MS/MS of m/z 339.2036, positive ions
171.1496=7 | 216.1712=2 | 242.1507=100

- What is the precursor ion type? [M+H]+
- Elemental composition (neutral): C16H26N4O4
- Inferred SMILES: CC(O)CN1CCN(CC(=O)NC(=O)NCc2ccco2)C(C)C1
- Which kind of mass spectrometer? Bruker timsTOF Pro 2
- Energy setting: 20 eV
- CCS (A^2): 186.2
